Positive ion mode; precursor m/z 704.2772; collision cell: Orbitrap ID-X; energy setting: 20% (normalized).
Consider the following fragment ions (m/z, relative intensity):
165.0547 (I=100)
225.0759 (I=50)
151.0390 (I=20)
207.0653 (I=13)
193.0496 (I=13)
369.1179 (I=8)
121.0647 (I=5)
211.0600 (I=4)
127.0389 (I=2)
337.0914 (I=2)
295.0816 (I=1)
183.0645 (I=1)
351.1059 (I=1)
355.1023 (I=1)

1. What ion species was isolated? [M+NH4]+
2. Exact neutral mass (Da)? 686.2422
3. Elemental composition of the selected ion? C31H46NO17+
4. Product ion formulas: 225.0759 C11H13O5+; 207.0653 C11H11O4+; 193.0496 C10H9O4+; 165.0547 C9H9O3+; 151.0390 C8H7O3+
5. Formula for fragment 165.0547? C9H9O3+
6. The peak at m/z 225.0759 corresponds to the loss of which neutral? C20H33NO12
7. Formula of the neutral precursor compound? C31H42O17
8. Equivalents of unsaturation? 11
9. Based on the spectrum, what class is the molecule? Lipids and lipid-like molecules / Saccharolipids
10. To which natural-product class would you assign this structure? Terpenoids; Monoterpenoids; Secoiridoid monoterpenoids
11. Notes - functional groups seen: ester, phenol, alcohol, methoxy, glycoside, benzene ring
12. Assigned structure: CC=C1C(OC2OC(CO)C(O)C(O)C2O)OC=C(C(=O)OC)C1CC(=O)OCC1OC(OCCc2ccc(O)cc2)C(O)C(O)C1O
13. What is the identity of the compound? Nuezhenide
14. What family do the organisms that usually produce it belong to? Oleaceae
